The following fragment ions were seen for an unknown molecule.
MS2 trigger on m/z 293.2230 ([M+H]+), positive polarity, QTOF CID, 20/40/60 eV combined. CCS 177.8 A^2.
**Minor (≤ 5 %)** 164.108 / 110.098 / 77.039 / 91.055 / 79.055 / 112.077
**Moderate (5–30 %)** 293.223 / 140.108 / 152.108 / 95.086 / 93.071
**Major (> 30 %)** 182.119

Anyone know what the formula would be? C17H28N2O2
Which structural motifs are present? urea, piperidine
Candidate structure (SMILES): O=C(NC1CC12CCCC2)N1CCC2(CCOCC2)CC1
